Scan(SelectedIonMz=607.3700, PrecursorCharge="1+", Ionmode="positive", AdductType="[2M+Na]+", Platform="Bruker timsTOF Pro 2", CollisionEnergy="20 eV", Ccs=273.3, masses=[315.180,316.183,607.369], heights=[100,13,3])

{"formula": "C15H24N4O2"}
